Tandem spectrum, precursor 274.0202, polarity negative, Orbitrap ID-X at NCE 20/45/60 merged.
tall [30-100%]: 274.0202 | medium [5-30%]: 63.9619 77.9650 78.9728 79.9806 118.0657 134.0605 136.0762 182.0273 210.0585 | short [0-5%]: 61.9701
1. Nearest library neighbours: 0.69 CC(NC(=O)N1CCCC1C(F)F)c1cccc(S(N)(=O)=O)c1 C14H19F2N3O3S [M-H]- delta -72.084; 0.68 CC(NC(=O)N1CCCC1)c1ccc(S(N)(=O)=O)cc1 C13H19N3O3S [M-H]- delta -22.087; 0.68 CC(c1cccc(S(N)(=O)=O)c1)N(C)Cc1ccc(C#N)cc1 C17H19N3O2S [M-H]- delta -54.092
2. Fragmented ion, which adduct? [M-H]-
3. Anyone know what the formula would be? C10H13NO4S2
4. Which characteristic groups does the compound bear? sulfone; sulfonamide; benzene ring
5. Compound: meticrane
6. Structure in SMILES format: Cc1cc2c(cc1S(N)(=O)=O)S(=O)(=O)CCC2
